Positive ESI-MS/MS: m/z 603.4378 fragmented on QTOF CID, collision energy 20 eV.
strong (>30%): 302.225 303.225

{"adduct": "[2M+H]+", "formula": "C18H27N3O", "fragments": "302.225 C18H28N3O+"}
